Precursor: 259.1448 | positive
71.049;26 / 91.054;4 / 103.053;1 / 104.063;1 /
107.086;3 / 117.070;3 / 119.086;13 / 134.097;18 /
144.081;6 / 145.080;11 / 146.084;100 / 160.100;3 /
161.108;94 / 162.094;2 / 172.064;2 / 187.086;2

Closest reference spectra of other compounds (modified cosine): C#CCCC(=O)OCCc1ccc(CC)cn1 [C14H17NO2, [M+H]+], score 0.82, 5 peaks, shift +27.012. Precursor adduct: [M+H]+. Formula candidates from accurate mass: C7H20ClFN6O (+1.6 ppm), C15H18N2O2 (+2.7 ppm), C9H20F2N2O4 (-6.2 ppm), C8H15FN8O (+8.7 ppm); 13 CHNOPSFCl formulas within 10 ppm. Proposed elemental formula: C15H18N2O2. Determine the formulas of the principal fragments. 161.108 C10H13N2+, 146.084 C9H10N2+, 119.086 C9H11+, 91.054 C7H7+, 71.049 C4H7O+. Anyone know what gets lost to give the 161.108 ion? C5H6O2. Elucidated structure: Cc1cc(C)cc(Cc2noc(C3CCCO3)n2)c1. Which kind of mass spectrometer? Bruker timsTOF Pro 2. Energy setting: 40 eV. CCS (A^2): 161.9.
